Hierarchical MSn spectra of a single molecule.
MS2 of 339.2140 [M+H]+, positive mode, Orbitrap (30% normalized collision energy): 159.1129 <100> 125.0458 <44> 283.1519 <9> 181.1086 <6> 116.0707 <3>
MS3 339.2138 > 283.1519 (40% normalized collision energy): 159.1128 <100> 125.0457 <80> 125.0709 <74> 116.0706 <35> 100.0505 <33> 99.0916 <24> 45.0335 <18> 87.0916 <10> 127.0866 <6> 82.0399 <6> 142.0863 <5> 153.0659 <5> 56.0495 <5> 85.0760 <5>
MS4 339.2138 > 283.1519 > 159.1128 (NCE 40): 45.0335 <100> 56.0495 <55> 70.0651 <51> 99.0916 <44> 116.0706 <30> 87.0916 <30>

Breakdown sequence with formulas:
C15H27N6O3+ -(C4H8)-> C11H19N6O3+ -(C4H4N4O)-> C7H15N2O2+
What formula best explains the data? C15H26N6O3. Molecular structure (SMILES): COCC(=O)N1CCN(C(=O)NCc2ncnn2C(C)(C)C)CC1.
